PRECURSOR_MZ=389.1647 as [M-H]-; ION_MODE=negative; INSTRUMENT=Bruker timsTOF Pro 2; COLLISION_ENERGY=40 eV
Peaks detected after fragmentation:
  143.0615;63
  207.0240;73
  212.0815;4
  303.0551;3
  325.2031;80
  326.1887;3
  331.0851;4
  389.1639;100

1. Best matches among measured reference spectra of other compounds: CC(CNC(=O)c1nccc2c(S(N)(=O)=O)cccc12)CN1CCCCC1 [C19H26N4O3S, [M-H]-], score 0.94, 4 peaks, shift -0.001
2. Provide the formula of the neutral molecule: C19H26N4O3S
3. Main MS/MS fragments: 303.0551 C13H11N4O3S-; 143.0615 C9H7N2-
4. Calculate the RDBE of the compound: 9
5. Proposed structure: CC(C)(C)N1CCC(NC(=O)c2nccc3c(S(N)(=O)=O)cccc23)CC1
